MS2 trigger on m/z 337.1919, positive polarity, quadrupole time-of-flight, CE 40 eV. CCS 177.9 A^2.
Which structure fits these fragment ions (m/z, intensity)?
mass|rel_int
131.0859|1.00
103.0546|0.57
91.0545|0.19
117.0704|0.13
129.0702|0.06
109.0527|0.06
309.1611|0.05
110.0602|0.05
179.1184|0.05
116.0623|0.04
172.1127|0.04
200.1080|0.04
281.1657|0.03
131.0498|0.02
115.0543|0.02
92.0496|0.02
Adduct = [M+H]+
Neutral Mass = 336.1838
Formula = C21H24N2O2
Smiles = O=C(N1CCC(OCc2ccncc2)C1)C1(c2ccccc2)CCC1
